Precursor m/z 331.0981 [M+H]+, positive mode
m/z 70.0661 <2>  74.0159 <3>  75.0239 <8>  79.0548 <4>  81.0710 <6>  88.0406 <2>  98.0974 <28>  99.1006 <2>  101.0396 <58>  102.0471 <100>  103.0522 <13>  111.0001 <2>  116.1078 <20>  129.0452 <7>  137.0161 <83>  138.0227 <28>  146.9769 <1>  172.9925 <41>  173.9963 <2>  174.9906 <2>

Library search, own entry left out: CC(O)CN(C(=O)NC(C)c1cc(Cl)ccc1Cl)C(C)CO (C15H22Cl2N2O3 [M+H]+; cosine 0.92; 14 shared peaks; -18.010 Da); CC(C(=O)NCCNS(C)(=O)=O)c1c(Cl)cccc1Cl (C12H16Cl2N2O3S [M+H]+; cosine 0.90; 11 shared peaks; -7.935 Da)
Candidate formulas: C12H21Cl2FN2O3 (-1.5 ppm), C15H20Cl2N2O2 (+1.9 ppm), C13H25Cl2O3P (-3.1 ppm), C12H24FO3PS2 (+6.0 ppm); 84 CHNOPSFCl formulas within 10 ppm
Molecular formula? C15H20Cl2N2O2
Major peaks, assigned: 172.9925 C8H7Cl2+, 137.0161 C8H6Cl+, 102.0471 C8H6+, 101.0396 C8H5+, 98.0974 C6H12N+
How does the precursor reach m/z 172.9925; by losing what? C7H14N2O2
Propose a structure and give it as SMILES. CC(NC(=O)N1CCCC(CO)C1)c1ccc(Cl)cc1Cl
Instrument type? Bruker timsTOF Pro 2
Which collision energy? 60 eV
CCS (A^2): 174.2
